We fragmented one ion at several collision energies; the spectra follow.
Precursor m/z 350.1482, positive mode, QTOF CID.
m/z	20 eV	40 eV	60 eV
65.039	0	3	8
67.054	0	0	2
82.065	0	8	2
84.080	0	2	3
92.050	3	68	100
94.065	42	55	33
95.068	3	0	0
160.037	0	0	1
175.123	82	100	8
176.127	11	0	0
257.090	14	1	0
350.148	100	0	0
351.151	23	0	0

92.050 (C6H6N+) becomes the base peak at high energy, while 350.148 (C18H19F3N3O+) holds that role at low energy.
Adduct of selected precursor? [M+H]+. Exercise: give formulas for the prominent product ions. 257.090 C12H12F3N2O+; 175.123 C11H15N2+; 94.065 C6H8N+; 92.050 C6H6N+. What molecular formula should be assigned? C18H18F3N3O. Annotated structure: O=C(Nc1cc(F)c(F)cc1F)C1CCCCN1Cc1cccnc1.
